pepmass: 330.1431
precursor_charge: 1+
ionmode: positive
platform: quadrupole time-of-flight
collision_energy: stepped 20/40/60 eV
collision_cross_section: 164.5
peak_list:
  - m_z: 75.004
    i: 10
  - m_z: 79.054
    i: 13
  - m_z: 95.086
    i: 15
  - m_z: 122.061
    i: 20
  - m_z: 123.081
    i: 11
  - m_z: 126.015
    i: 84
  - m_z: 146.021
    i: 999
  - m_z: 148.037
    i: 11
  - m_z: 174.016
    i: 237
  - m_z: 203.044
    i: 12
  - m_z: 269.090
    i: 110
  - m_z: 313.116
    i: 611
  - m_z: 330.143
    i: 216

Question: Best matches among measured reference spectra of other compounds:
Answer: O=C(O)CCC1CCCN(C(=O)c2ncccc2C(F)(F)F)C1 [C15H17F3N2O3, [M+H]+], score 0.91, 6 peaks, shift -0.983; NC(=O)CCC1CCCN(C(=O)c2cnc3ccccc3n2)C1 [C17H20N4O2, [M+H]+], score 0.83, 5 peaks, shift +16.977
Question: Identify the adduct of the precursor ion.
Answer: [M+H]+
Question: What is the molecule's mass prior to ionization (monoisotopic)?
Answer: 329.1351
Question: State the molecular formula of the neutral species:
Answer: C15H18F3N3O2
Question: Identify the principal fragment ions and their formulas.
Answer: 313.116 C15H16F3N2O2+, 269.090 C13H12F3N2O+, 174.016 C7H3F3NO+, 146.021 C6H3F3N+, 126.015 C6H2F2N+
Question: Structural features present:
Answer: amide, pyridine, trifluoromethyl
Question: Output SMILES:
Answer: NC(=O)CC1CCCN(C(=O)c2ncccc2C(F)(F)F)CC1
